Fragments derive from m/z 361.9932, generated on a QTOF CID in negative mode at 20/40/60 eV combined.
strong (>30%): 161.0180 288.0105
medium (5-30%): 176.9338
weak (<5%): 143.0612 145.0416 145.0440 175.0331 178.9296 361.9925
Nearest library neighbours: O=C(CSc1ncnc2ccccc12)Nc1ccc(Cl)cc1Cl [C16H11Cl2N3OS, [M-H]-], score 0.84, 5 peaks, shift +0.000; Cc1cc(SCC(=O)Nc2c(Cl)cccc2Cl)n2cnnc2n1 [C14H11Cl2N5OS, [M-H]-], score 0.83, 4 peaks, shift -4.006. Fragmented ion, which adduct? [M-H]-. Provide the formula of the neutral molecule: C16H11Cl2N3OS. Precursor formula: C16H10Cl2N3OS-. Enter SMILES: O=C(CSc1ncnc2ccccc12)Nc1c(Cl)cccc1Cl.
